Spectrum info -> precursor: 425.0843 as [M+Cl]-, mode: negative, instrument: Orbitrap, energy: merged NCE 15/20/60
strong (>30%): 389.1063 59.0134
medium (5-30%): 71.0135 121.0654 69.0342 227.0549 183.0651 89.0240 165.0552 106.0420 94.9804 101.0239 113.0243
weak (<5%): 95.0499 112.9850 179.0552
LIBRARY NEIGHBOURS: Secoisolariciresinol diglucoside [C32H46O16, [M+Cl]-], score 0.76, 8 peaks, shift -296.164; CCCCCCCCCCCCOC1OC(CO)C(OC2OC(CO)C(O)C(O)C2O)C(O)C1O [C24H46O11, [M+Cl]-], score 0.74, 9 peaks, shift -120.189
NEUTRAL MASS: 390.1162
CANDIDATE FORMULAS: C16H22O11 (-3.4 ppm), C10H21ClF2N8O2S (-4.0 ppm), C10H20F2N6O6S (+4.1 ppm); 76 CHNOPSFCl formulas within 5 ppm
FORMULA: C16H22O11
RDBE: 6
CLASS: Organic oxygen compounds / Organooxygen compounds
GROUPS: carboxylic acid, lactone, alcohol, glycoside
SMILES: CC1OC(=O)CC2C(C(=O)O)=COC(OC3OC(CO)C(O)C(O)C3O)C12
MAIN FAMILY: Oleaceae
